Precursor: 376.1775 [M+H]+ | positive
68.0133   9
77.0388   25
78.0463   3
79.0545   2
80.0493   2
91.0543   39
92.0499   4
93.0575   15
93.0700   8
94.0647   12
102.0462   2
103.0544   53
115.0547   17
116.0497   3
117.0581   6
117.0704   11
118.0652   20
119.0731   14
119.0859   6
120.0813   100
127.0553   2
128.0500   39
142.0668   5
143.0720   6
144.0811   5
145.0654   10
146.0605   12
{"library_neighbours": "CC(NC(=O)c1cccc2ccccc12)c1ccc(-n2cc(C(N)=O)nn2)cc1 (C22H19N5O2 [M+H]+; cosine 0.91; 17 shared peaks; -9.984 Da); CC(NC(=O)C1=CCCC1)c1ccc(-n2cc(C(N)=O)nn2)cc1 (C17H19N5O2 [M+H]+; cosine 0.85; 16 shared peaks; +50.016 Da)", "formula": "C21H21N5O2", "fragments": "128.0500 C9H6N+, 120.0813 C8H10N+, 118.0652 C8H8N+, 115.0547 C9H7+, 103.0544 C8H7+, 93.0575 C6H7N+, 91.0543 C7H7+, 77.0388 C6H5+", "diagnostic_ions": "91.0543 = benzyl/tropylium; 77.0388 = phenyl", "smiles": "CC(NC(=O)c1ccc2c(c1)CCC2)c1ccc(-n2cc(C(N)=O)nn2)cc1", "name": "1-(4-{1-[(2,3-dihydro-1H-inden-5-yl)formamido]ethyl}phenyl)-1H-1,2,3-triazole-4-carboxamide", "instrument": "Bruker timsTOF Pro 2", "collision_energy": "60 eV", "ccs": "206.8"}
